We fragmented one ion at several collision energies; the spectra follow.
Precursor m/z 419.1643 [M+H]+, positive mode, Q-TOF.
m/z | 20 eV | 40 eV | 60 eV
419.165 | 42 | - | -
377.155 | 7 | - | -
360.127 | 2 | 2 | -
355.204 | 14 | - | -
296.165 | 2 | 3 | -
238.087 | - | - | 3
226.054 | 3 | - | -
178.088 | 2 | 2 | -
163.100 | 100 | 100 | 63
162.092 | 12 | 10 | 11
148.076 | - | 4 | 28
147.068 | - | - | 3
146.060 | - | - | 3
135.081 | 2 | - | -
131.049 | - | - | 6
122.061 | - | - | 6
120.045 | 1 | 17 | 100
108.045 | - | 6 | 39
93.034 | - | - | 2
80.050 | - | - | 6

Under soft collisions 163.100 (C10H13NO+) leads; under hard collisions 120.045 (C7H6NO+) leads.
For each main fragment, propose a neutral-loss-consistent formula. 163.100 C10H13NO+; 162.092 C10H12NO+; 148.076 C9H10NO+; 120.045 C7H6NO+; 108.045 C6H6NO+
What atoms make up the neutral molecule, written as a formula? C21H26N2O5S
Annotated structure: COc1ccc(CCNC(C)=O)cc1S(=O)(=O)N1CC(C)(C)Oc2ccccc21
